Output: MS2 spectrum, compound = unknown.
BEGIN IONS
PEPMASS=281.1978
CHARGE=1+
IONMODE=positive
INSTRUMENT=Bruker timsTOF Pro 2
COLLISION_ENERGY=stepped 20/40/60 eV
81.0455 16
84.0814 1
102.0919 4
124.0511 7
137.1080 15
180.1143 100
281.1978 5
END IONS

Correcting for [M+H]+, the parent compound comes out at 281.1978 - 1.0073 = 280.1905 Da.
7 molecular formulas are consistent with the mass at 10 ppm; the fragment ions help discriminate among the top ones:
C11H25FN4O3 -1.9 ppm, 95%
C14H24N4O2 +2.1 ppm, 100%
C12H29N2O3P -3.8 ppm, 79%
C9H25ClN8 +5.2 ppm, 79%
Consensus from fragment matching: C14H24N4O2 (+2.1 ppm error, RDBE 5).
The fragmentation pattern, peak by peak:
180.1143 C9H14N3O+, loss of C5H11NO
137.1080 C8H13N2+, loss of C6H12N2O2
124.0511 C5H6N3O+, loss of C9H19NO
102.0919 C5H12NO+, loss of C9H13N3O
81.0455 C4H5N2+, loss of C10H20N2O2
Matched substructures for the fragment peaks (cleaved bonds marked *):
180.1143 *C(=O)NCc1nccn1CC(C)C
137.1080 *Cc1nccn1CC(C)C
124.0511 *C(=O)NCc1nccn1*
102.0919 *N1CCCC(O)C1
Pretty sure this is CC(C)Cn1ccnc1CNC(=O)N1CCCC(O)C1 - formula checks out as C14H24N4O2.
